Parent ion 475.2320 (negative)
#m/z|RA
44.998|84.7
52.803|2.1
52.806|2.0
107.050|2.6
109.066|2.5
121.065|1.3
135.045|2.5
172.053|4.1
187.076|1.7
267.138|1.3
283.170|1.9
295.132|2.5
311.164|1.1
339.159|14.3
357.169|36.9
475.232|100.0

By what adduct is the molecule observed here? [M+HCOO]-
Monoisotopic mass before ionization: 430.2355
Formulas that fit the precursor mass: C15H36Cl2N8O2 (-0.1 ppm), C21H35F5OS (+2.1 ppm), C25H34O6 (-4.0 ppm), C20H40ClFO4S (+4.2 ppm), C19H40FO5PS (+4.6 ppm); 52 CHNOPSFCl formulas within 5 ppm
Which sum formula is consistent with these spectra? C25H34O6
Give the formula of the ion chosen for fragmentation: C26H35O8-
Write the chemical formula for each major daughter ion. 357.169 C21H25O5-; 339.159 C21H23O4-; 172.053 C11H8O2-; 44.998 CHO2-
Hydrogen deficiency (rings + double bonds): 9
SMILES: C1=CC2(C)C(=CC1=O)CCC1C2C(O)CC2(C)C1CC1OC(CCC)OC12C(=O)CO
Q: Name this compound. budesonide
MS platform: Orbitrap ID-X, MSn scans merged into one pseudo-MS2
CE: merged NCE 15/20/40/60
